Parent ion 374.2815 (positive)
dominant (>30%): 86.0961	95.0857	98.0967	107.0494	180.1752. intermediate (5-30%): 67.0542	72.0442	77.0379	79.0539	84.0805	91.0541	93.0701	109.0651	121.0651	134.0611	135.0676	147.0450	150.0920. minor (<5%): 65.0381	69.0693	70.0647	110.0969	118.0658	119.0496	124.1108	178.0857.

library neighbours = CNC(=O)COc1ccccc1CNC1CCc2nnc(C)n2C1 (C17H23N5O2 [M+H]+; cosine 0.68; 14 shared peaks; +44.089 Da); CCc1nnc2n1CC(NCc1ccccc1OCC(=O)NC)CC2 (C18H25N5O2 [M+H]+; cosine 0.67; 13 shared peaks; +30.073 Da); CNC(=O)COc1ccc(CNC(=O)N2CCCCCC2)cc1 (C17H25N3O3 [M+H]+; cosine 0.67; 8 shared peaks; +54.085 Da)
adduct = [M+H]+
formula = C22H35N3O2
fragments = 180.1752 C12H22N+; 107.0494 C7H7O+; 98.0967 C6H12N+; 95.0857 C7H11+; 86.0961 C5H12N+
diagnostic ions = 91.0541 = benzyl/tropylium, 84.0805 = tetrahydropyridinium (piperidine type)
smiles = CNC(=O)COc1ccccc1CNCC1(N2CCCCC2)CCCCC1
instrument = Bruker timsTOF Pro 2
collision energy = 60 eV
ccs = 189.4
